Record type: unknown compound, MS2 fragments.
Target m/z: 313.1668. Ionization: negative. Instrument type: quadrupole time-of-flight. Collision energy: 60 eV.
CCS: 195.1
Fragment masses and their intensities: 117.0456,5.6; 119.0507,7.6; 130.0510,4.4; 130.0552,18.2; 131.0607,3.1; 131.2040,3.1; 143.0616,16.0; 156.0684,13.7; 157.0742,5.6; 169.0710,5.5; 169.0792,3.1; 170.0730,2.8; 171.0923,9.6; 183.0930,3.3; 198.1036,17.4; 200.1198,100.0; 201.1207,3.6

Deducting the [M-H]- adduct from the precursor gives 313.1668 + 1.0073 = 314.1741 Da.
Candidates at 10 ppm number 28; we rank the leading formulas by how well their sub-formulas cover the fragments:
C17H22N4O2 -0.6 ppm, 95%
C10H19FN10O +4.3 ppm, 93%
C13H18N10 +7.9 ppm, 89%
Coverage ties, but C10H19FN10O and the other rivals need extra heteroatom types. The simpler C17H22N4O2 is right (-0.6 ppm; RDBE 9).
Sub-formulas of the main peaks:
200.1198 C12H14N3-, loss of C5H7NO2
198.1036 C12H12N3-, loss of C5H9NO2
183.0930 C12H11N2-, loss of C5H10N2O2
171.0923 C11H11N2-, loss of C6H10N2O2
169.0792 C11H9N2-, loss of C6H12N2O2
156.0684 C10H8N2-, loss of C7H13N2O2
143.0616 C9H7N2-, loss of C8H14N2O2
130.0552 C8H6N2-, loss of C9H15N2O2
117.0456 C7H5N2-, loss of C10H16N2O2
Spectrum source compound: CCC(=O)NCC(=O)N1CCC(c2nc3ccccc3[nH]2)CC1, C17H22N4O2.
